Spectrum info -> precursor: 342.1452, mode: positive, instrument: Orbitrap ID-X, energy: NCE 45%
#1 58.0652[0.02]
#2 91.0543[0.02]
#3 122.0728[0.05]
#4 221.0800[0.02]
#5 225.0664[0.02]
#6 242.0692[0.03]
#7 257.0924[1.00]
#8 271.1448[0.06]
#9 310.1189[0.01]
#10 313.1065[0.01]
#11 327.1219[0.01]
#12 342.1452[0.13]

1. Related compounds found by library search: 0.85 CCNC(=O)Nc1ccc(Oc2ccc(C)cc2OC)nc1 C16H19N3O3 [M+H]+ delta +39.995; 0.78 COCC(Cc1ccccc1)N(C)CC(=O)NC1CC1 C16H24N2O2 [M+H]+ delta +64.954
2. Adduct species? [M+H]+
3. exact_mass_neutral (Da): 341.1376
4. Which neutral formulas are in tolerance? C18H19N3O4 (+1.1 ppm), C21H18F3N (-3.5 ppm), C13H20ClN7O2 (+3.6 ppm); 26 CHNOPSFCl formulas within 5 ppm
5. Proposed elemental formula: C18H19N3O4
6. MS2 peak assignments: 271.1448 C16H19N2O2+; 257.0924 C14H13N2O3+; 122.0728 C8H10O+
7. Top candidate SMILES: CCC1NC(=O)N(c2ccc(Oc3ccc(C)c(OC)c3)nc2)C1=O
8. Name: AUT1
